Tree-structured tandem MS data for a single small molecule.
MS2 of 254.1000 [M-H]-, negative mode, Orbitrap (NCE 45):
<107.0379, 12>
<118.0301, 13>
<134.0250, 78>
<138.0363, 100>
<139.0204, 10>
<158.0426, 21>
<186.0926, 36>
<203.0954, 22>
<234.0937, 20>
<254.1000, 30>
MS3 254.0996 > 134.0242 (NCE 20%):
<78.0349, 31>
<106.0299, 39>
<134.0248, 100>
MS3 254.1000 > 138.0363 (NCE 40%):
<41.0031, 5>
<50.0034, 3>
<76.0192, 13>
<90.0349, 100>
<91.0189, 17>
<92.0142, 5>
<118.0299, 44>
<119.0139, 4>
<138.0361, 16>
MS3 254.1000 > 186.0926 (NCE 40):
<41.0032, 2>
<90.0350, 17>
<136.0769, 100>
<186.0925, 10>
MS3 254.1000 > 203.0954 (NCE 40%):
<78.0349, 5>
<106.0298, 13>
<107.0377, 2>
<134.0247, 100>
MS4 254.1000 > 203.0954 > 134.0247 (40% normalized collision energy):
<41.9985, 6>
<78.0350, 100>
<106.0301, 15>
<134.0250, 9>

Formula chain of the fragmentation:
C13H14F2NO2- -(C6H10F2)-> C7H4NO2-
C13H14F2NO2- -(C6H9FO)-> C7H5FNO-
C13H14F2NO2- -(CH2F2O)-> C12H12NO-
C13H14F2NO2- -(CHF2)-> C12H13NO2- -(C5H9)-> C7H4NO2-
What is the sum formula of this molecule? C13H15F2NO2. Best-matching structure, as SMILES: O=C(Nc1ccc(OC(F)F)cc1)C1CCCC1.
